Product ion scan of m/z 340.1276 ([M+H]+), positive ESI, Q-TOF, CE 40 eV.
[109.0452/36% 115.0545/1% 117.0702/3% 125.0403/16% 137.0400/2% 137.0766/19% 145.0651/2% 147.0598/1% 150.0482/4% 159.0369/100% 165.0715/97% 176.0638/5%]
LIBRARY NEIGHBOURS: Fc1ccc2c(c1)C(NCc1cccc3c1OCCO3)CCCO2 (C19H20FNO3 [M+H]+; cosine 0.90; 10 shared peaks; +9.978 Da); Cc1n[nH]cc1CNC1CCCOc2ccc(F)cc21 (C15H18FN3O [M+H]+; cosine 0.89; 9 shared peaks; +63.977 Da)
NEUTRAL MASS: 339.1195
CANDIDATE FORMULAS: C11H22N3O7P (+2.3 ppm), C16H16F3N3O2 (+2.5 ppm), C22H14FN3 (+9.3 ppm); 64 CHNOPSFCl formulas within 10 ppm
FORMULA: C16H16F3N3O2
FRAGMENTS: 165.0715 C10H10FO+, 159.0369 C6H5F2N2O+, 109.0452 C7H6F+
DIAGNOSTIC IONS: 109.0452 = fluorobenzyl
NAME: 1-(2,2-difluoroethyl)-N-(8-fluoro-2,3,4,5-tetrahydro-1-benzoxepin-5-yl)-1H-pyrazole-3-carboxamide
SMILES: O=C(NC1CCCOc2cc(F)ccc21)c1ccn(CC(F)F)n1
